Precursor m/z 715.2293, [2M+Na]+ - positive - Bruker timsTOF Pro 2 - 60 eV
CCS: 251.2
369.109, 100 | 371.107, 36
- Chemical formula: C17H19ClN4O2
